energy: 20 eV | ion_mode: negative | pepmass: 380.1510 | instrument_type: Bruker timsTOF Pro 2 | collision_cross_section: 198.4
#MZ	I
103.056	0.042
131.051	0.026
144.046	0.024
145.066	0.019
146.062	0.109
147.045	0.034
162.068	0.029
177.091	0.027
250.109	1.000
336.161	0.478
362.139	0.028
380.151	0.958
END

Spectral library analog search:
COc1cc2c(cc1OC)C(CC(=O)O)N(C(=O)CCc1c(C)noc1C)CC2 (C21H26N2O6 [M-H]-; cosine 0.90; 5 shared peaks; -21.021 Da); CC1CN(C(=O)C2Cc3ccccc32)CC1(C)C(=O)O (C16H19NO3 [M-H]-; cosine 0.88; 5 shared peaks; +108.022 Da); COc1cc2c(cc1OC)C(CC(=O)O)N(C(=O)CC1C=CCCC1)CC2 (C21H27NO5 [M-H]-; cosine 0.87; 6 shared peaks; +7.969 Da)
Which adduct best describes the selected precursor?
[M-H]-
Formulas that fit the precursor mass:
C13H25FN5O5P (+1.4 ppm), C18H19F4N5 (+1.6 ppm), C22H23NO5 (+1.7 ppm), C21H24N3O2P (-6.1 ppm); 84 CHNOPSFCl formulas within 10 ppm
What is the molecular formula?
C22H23NO5
Top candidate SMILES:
COc1cc2c(cc1OC)C(CC(=O)O)N(C(=O)C1Cc3ccccc31)CC2
